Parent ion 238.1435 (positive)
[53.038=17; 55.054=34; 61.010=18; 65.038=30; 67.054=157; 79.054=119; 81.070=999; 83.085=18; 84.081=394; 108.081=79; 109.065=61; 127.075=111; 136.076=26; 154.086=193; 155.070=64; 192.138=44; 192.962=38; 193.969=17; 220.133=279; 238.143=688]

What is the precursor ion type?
[M+H-H2O]+
Formula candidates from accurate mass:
C11H23F2NOS (-0.2 ppm), C13H21NO4 (-1.1 ppm), C8H22ClN5O2 (+2.3 ppm), C7H22N5O3P (+3.0 ppm), C14H22FNS (+4.3 ppm)
Neutral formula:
C13H21NO4
Characteristic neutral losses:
H2O (water) to 220.133
Report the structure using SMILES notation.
O=C(O)C1CCCC(C(=O)NCC2(CO)CC2)C1
Which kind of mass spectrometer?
Orbitrap ID-X, MSn scans merged into one pseudo-MS2
Energy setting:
stepped or merged NCE 20/30/40/60
